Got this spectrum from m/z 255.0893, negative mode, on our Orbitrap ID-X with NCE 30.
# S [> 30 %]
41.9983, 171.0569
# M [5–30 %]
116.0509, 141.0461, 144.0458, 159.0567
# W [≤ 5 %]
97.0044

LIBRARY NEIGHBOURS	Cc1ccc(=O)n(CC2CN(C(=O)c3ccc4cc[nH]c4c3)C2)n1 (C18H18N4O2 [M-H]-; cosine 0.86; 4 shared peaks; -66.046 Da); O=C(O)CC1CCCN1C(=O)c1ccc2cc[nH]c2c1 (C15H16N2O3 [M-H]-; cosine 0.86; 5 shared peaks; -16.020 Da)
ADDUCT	[M-H]-
FORMULA	C13H12N4O2
PRECURSOR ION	C13H11N4O2-
RDBE	10
GROUPS	amide, benzene ring, indole
SMILES	Cc1noc(CNC(=O)c2cc3ccccc3[nH]2)n1
